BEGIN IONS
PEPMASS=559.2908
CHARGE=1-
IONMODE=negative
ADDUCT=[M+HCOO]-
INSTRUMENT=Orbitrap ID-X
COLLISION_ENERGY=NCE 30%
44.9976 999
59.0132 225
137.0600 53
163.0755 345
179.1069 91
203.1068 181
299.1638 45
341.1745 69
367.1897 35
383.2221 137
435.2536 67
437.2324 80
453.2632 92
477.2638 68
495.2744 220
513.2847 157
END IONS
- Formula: C30H42O7
- Label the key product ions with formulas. 513.2847 C30H41O7-, 495.2744 C30H39O6-, 453.2632 C28H37O5-, 437.2324 C27H33O5-, 383.2221 C24H31O4-, 203.1068 C13H15O2-, 179.1069 C11H15O2-, 163.0755 C10H11O2-
- In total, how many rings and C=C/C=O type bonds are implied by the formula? 10
- Compound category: Steroids and steroid derivatives
- Annotated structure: CC(C)(O)C=CC(=O)C(C)(O)C1C(O)CC2(C)C3CC=C4C(C=C(O)C(=O)C4(C)C)C3(C)C(=O)CC12C
- Title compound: Cucurbitacin I
- Best-documented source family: Cucurbitaceae
